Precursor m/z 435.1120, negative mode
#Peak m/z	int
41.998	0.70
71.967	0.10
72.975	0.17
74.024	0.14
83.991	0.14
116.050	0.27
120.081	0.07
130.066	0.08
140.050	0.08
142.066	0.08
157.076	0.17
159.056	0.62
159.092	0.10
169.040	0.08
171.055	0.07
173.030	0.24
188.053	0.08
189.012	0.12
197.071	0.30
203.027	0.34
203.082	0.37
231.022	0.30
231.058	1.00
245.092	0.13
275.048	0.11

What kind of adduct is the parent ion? [M-H]-
Anyone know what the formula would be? C22H20N4O4S
Functional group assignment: carboxylic acid, amide, thioether, benzene ring, indole, pyrimidine
Structure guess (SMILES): O=C(CCSc1nc(=O)c2ccccc2[nH]1)NC(Cc1c[nH]c2ccccc12)C(=O)O
MS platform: Orbitrap ID-X, MSn scans merged into one pseudo-MS2
Collision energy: merged NCE 20/30/40/60
